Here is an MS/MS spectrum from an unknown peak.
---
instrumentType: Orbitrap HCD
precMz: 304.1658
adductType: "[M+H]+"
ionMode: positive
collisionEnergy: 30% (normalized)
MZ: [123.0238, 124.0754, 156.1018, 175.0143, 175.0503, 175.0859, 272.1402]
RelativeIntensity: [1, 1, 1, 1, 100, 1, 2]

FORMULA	C16H21N3O3
GROUPS	amide, methoxy, pyridine, piperidine, pyrazole
SMILES	CC1(OC)CCCN(C(=O)c2cnn3cc(OC)ccc23)C1
